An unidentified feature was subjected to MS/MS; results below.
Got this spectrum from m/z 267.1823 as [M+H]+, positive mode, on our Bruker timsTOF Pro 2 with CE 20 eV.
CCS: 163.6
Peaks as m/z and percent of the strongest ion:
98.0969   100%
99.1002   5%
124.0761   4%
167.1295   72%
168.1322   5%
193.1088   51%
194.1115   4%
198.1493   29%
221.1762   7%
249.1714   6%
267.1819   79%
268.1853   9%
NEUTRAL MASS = 266.1743
PRECURSOR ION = C13H23N4O2+
FRAGMENTS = 193.1088 C9H13N4O+; 167.1295 C8H15N4+; 98.0969 C6H12N+
FORMULA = C13H22N4O2
RDBE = 5
GROUPS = amide, alcohol, piperidine
SMILES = C1CC(Cn2cncn2)CCN1C(=O)C(O)C(C)C
